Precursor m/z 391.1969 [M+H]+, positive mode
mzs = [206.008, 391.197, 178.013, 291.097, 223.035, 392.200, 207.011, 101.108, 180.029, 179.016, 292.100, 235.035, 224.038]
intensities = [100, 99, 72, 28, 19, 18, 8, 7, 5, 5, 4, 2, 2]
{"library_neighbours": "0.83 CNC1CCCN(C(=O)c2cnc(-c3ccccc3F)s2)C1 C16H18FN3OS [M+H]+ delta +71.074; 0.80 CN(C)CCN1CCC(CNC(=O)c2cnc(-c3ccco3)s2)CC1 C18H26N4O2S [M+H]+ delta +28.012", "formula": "C20H27FN4OS", "fragments": "291.097 C15H16FN2OS+; 206.008 C10H5FNOS+; 178.013 C9H5FNS+", "name": "2-(2-fluorophenyl)-N-[3-methyl-2-(4-methylpiperazin-1-yl)butyl]-1,3-thiazole-5-carboxamide", "smiles": "C1CN(C(CNC(=O)c2cnc(-c3ccccc3F)s2)C(C)C)CCN1C", "instrument": "Bruker timsTOF Pro 2", "collision_energy": "20/40/60 eV combined", "ccs": "198.2"}
